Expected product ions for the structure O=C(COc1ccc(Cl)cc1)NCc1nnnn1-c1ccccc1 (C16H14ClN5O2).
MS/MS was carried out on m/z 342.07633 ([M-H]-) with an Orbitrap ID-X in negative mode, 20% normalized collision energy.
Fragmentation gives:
M/Z | Abund | Annotation
:--- | :--- | :---
42.00927 | 17 | 
117.04521 | 39 | 
126.99497 | 100 | C6H4ClO-
150.05530 | 6 | 
171.05559 | 6 | 
260.04733 | 4 | 
299.05829 | 18 | 
342.07532 | 8 | C16H13ClN5O2-
